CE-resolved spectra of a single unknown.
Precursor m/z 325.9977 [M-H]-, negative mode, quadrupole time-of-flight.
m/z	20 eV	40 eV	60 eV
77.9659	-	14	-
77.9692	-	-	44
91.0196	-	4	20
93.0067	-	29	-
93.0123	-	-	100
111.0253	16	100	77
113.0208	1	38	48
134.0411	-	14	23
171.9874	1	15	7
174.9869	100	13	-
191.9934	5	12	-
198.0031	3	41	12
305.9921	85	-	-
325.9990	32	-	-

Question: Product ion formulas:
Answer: 305.9921 C10H9FNO5S2-; 198.0031 C8H5FNO2S-; 191.9934 C6H4F2NO2S-; 171.9874 C6H3FNO2S-; 113.0208 C6H3F2-; 77.9659 NO2S-
Question: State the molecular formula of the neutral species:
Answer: C10H11F2NO5S2
Question: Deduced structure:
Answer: O=S1(=O)CC(O)C(NS(=O)(=O)c2c(F)cccc2F)C1
